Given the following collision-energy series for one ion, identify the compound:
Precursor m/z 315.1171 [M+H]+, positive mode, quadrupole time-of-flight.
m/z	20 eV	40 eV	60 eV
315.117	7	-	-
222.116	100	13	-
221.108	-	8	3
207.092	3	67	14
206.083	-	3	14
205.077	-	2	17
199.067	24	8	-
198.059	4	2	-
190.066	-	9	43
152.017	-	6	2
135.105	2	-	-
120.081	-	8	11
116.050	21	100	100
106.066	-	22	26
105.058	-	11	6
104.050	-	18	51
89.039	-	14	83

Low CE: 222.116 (C15H14N2+) most intense. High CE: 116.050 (C8H6N+) most intense.
Question: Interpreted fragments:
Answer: 222.116 C15H14N2+, 207.092 C14H11N2+, 206.083 C14H10N2+, 205.077 C14H9N2+, 199.067 C9H13NO2S+, 190.066 C14H8N+, 120.081 C8H10N+, 116.050 C8H6N+
Question: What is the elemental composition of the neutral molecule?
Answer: C17H18N2O2S
Question: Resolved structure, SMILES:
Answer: CCS(=O)(=O)c1ccccc1N(C)Cc1ccc(C#N)cc1
